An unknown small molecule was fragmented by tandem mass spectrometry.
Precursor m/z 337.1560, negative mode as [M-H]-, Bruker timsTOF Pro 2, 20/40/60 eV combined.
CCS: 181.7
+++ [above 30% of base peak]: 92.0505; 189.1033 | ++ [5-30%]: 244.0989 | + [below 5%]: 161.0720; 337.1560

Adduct [M-H]- -> M = 337.1560 + 1.0073 = 338.1633 Da
Formula: C20H22N2O3, +0.7 ppm, RDBE 11 (one of 44 candidates at 10 ppm).
Interpreting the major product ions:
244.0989 C14H14NO3-, loss of C6H7N
189.1033 C11H13N2O-, loss of C9H8O2
92.0505 C6H6N-, loss of C14H15NO3
Substructures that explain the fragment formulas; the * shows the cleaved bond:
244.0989 *C(=O)C1CCCN1C(=O)Cc1cccc(OC)c1
189.1033 *N1CCCC1C(=O)Nc1ccccc1
92.0505 *Nc1ccccc1
We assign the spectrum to 1-[2-(3-methoxyphenyl)acetyl]-N-phenylpyrrolidine-2-carboxamide, formula C20H22N2O3, SMILES COc1cccc(CC(=O)N2CCCC2C(=O)Nc2ccccc2)c1.
